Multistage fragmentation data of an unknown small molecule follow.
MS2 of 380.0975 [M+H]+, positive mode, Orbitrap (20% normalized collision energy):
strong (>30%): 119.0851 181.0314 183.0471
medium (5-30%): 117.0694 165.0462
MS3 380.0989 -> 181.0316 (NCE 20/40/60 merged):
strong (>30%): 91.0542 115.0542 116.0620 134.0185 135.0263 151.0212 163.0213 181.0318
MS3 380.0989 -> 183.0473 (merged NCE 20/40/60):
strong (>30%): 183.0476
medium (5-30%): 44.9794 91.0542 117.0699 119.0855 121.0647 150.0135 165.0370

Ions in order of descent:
C18H22NO4S2+ -(C9H13NO2S)-> C9H9O2S+
C18H22NO4S2+ -(C9H11NO2S)-> C9H11O2S+
Proposed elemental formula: C18H21NO4S2. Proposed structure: Cc1ccc(CCS(=O)(=O)NC2CS(=O)(=O)Cc3ccccc32)cc1.
